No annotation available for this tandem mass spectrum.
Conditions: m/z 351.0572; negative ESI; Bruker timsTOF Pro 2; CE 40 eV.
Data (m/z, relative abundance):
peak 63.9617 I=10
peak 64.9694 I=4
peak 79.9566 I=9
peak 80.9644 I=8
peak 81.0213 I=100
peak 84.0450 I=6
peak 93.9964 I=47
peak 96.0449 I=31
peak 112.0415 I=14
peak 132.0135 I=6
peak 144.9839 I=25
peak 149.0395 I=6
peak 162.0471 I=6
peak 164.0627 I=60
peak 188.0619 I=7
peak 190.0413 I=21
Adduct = [M-H]-
Precursor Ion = C14H12FN4O4S-
Fragments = 190.0413 C12H4N3-, 164.0627 C8H7FN3-, 93.9964 CH4NO2S-, 79.9566 O3S-, 63.9617 O2S-
Formula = C14H13FN4O4S
Rdbe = 10
Groups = amide; sulfonamide; benzene ring; furan; imidazole; aryl fluoride
Smiles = CNS(=O)(=O)c1ccc(C(=O)Nc2nc3cc(F)ccc3n2C)o1
Name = N-(5-fluoro-1-methyl-1H-1,3-benzodiazol-2-yl)-5-(methylsulfamoyl)furan-2-carboxamide
